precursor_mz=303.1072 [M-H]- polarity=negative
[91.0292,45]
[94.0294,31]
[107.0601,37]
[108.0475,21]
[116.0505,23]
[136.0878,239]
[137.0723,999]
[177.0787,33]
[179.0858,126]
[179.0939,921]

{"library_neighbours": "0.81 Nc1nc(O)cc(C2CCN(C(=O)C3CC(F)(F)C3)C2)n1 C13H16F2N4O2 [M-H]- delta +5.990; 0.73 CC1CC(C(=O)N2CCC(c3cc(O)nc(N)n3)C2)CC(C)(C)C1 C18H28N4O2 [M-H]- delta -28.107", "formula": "C12H15F3N4O2", "fragments": "179.0939 C8H11N4O-, 177.0787 C8H9N4O-, 137.0723 C7H9N2O-, 136.0878 C7H10N3-, 107.0601 C6H7N2-, 94.0294 C5H4NO-, 91.0292 C5H3N2-", "groups": "amide; pyrrolidine; pyrimidine; trifluoromethyl", "smiles": "Nc1nc(O)cc(C2CCN(C(=O)CCC(F)(F)F)C2)n1", "name": "1-[3-(2-amino-6-hydroxypyrimidin-4-yl)pyrrolidin-1-yl]-4,4,4-trifluorobutan-1-one", "instrument": "Bruker timsTOF Pro 2", "collision_energy": "40 eV", "ccs": "184.5"}
